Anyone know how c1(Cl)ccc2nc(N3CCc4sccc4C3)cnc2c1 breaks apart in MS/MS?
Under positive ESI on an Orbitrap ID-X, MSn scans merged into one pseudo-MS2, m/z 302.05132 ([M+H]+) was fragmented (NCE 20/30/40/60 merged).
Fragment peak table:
STRONG (above 30% of base peak): 100.01803 / 123.02612 / 163.00564 / 164.00097 / 192.03219 / 302.05168
MEDIUM (5-30%): 44.97937 / 62.01824 / 79.05414 / 95.04900 / 135.99478 / 165.02131
